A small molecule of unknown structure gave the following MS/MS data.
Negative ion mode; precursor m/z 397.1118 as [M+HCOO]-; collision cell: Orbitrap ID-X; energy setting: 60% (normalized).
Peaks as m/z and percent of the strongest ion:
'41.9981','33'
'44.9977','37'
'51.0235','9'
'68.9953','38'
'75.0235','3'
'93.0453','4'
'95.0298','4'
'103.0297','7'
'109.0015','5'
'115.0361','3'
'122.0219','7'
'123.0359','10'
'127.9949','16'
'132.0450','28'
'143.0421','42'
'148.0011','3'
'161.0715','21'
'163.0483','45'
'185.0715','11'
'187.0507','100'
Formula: C16H15F3N4O2
Smiles: C(=O)(Nc1ccc2c(c1)C(=O)NCC2)c1cn(CC(F)(F)F)nc1C
